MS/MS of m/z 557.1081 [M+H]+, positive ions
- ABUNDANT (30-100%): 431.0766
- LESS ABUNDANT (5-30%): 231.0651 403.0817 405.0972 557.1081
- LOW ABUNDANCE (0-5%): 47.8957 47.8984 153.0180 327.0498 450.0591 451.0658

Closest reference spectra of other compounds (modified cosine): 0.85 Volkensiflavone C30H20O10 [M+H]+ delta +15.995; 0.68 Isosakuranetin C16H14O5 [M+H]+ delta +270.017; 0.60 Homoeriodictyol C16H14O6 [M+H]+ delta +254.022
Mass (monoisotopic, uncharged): 556.1006
What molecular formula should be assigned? C30H20O11
Precursor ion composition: C30H21O11+
Signature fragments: 153.0180 = flavonoid A-ring RDA ion (1,3A+)
Library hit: 3'-Hydroxy-Volkensiflavon
Structure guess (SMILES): O=C1c2c(O)cc(O)cc2OC(c2ccc(O)c(O)c2)C1c1c(O)cc(O)c2c(=O)cc(-c3ccc(O)cc3)oc12
Known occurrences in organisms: Garcinia nervosa
MS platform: Orbitrap ID-X
Collision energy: NCE 30%
